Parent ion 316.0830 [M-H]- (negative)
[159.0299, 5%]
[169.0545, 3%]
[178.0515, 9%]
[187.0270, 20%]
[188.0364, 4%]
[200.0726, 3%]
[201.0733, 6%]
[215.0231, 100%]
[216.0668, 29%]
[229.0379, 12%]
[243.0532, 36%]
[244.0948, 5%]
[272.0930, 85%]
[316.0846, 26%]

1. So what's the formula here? C16H15NO6
2. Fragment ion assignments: 272.0930 C15H14NO4-; 243.0532 C13H9NO4-; 216.0668 C12H10NO3-
3. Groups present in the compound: carboxylic acid, amide, benzene ring, furan
4. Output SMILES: Cc1oc(CNC(=O)c2ccc3c(c2)OCCO3)cc1C(=O)O
5. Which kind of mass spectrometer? Bruker timsTOF Pro 2
6. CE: 20/40/60 eV combined
7. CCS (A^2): 188.6
